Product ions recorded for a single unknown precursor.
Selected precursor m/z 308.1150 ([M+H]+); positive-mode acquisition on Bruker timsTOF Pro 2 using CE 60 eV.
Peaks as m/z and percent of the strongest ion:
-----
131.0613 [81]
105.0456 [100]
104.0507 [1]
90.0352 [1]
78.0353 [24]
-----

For [M+H]+ the neutral molecule weighs 308.1150 - 1.0073 = 307.1077.
Taking C16H13N5O2 from the 39 candidates at 10 ppm (+2.6 ppm error, RDBE 13).
The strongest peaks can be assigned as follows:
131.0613 C8H7N2+, loss of C8H7N3O2
105.0456 C6H5N2+, loss of C10H9N3O2
Compound: c1(Cn2c(=O)c(C#N)cn(C3CC3)c2=O)cn2ccccc2n1; Formula: C16H13N5O2
